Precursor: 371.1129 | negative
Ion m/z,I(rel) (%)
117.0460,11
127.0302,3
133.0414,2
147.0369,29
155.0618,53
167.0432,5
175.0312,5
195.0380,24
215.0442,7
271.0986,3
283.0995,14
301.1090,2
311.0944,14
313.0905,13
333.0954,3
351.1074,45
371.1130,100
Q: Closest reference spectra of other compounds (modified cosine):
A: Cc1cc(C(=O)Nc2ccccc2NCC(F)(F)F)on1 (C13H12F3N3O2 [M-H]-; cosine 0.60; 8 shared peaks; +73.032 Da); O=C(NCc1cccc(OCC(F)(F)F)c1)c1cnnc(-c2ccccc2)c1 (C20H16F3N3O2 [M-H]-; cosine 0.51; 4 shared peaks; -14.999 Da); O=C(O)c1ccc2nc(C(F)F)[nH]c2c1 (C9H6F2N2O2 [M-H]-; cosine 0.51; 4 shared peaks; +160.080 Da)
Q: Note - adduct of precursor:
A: [M-H]-
Q: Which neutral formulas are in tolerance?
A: C12H24N2O9S (-0.2 ppm), C13H23ClF2N4O2S (+0.9 ppm), C19H15F3N4O (+1.0 ppm), C9H13F5N10O (+2.1 ppm), C9H21F4N4O5P (+4.3 ppm); 120 CHNOPSFCl formulas within 10 ppm
Q: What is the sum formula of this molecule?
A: C19H15F3N4O
Q: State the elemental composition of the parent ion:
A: C19H14F3N4O-
Q: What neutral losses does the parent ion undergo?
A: FH (hydrogen fluoride) to 351.1074
Q: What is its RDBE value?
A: 13
Q: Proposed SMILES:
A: O=C(Nc1ccccc1NCC(F)(F)F)c1cnc(-c2ccccc2)nc1
Q: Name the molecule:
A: 2-phenyl-N-{2-[(2,2,2-trifluoroethyl)amino]phenyl}pyrimidine-5-carboxamide
Q: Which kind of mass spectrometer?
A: Bruker timsTOF Pro 2
Q: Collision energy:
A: 20/40/60 eV combined
Q: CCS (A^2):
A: 188.0
